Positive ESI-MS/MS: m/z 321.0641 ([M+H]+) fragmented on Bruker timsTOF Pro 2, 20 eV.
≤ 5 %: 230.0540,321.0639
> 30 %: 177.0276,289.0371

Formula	C11H11F3N4O2S
Fragments	289.0371 C10H8F3N4OS+; 177.0276 C6H4F3N2O+
Neutral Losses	CH4O (methanol) to 289.0371
Rdbe	7
Smiles	COCc1csc(NC(=O)c2cc(C(F)(F)F)n(C)n2)n1
Name	N-[4-(methoxymethyl)-1,3-thiazol-2-yl]-1-methyl-5-(trifluoromethyl)-1H-pyrazole-3-carboxamide
